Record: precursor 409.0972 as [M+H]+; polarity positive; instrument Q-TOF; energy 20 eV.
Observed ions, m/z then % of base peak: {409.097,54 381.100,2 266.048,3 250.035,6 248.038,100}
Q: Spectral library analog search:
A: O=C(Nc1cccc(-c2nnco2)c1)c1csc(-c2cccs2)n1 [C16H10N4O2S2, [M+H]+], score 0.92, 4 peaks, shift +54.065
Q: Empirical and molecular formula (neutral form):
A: C20H16N4O4S
Q: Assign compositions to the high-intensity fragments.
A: 248.038 C12H10NO3S+
Q: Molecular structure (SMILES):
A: COc1cccc(-c2nc(C(=O)Nc3cccc(-c4nnco4)c3)cs2)c1OC
